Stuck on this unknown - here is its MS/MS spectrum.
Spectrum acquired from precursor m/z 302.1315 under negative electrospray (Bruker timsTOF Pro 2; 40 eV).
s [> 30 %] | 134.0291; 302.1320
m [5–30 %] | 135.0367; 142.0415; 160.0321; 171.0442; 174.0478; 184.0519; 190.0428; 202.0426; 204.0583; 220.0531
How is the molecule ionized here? [M-H]-
Major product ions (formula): 220.0531 C10H7FN3O2-, 204.0583 C10H7FN3O-, 202.0426 C10H5FN3O-, 190.0428 C9H5FN3O-, 174.0478 C9H5FN3-, 142.0415 C8H4N3-, 135.0367 C7H4FN2-, 134.0291 C7H3FN2-
Candidate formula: C16H18FN3O2
Which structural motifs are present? amide, benzene ring, morpholine, imidazole, aryl fluoride
Deduced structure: CC1(C2CC2)COCCN1C(=O)c1ccc2[nH]cnc2c1F
